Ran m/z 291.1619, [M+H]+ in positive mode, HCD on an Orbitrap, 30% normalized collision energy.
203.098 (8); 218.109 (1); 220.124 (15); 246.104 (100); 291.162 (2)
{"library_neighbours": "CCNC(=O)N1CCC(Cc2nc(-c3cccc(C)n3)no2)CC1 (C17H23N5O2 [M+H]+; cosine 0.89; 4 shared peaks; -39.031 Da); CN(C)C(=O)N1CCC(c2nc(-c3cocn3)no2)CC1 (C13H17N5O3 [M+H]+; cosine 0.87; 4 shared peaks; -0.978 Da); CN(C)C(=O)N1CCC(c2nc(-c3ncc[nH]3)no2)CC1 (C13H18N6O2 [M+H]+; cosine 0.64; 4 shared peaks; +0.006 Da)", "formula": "C15H19FN4O", "precursor_ion": "C15H20FN4O+", "groups": "urea, benzene ring, piperidine, imidazole, aryl fluoride", "smiles": "N(CC)C(=O)N1CCC(c2nc3c(F)cccc3[nH]2)CC1"}
